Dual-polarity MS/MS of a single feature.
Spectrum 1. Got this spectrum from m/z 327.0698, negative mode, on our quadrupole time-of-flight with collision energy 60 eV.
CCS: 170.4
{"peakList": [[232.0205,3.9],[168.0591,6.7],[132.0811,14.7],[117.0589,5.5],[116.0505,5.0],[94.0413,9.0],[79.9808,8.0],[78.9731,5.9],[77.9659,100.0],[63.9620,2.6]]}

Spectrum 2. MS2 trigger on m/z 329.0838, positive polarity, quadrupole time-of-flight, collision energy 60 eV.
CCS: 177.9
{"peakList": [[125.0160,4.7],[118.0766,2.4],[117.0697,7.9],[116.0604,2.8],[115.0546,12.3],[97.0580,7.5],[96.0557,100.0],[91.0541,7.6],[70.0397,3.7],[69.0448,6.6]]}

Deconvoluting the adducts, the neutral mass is 328.0771 from 327.0698 as [M-H]-; 328.0765 from 329.0838 as [M+H]+.
Formula	C13H17ClN4O2S
Fragments	from the [M+H]+ precursor, 125.0160 C7H6Cl+, 117.0697 C9H9+, 115.0546 C9H7+, 96.0557 C4H6N3+, 91.0541 C7H7+
Smiles	CC(C)c1ccc(Cl)c(S(=O)(=O)NC(C)c2nc[nH]n2)c1
